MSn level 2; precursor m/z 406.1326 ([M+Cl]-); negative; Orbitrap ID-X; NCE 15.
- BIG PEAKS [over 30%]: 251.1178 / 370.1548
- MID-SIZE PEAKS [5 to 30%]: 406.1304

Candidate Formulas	C15H22F5N3O2 (-0.1 ppm), C23H21N3O2 (-0.5 ppm), C18H21F4N3O (+3.0 ppm), C10H26ClN9O2S (+3.6 ppm), C11H24F2N7O3P (-3.9 ppm); 37 CHNOPSFCl formulas within 5 ppm
Formula	C23H21N3O2
Fragments	370.1548 C23H20N3O2-, 251.1178 C16H15N2O-
Smiles	CC1(CC(=O)Nc2ccccc2)Nc2ccccc2C(=O)N1c1ccccc1
